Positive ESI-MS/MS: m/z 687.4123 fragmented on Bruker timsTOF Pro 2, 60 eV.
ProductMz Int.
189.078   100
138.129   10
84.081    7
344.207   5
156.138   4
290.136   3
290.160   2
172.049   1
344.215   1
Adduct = [2M+H]+
Formula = C18H25N5O2
Smiles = Cc1nn(C)c2ncc(NC(=O)N3CCC(OC4CCC4)CC3)cc12
